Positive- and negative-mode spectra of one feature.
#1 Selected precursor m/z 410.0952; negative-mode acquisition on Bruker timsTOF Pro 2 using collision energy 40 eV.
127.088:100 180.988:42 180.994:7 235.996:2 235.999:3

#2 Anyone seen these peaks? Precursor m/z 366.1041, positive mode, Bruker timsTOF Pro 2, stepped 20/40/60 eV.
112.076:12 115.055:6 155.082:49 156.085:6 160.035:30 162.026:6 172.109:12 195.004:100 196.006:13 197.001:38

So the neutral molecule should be 365.0970 from 410.0952 as [M+HCOO]-; 365.0968 from 366.1041 as [M+H]+.
1. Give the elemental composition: C17H20ClN3O2S
2. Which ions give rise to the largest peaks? from the [M+HCOO]- precursor, 180.988 C9H6ClS-, 127.088 C6H11N2O-
3. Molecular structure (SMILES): Cc1c(CNC(=O)N2CCC(CC(N)=O)C2)sc2ccc(Cl)cc12
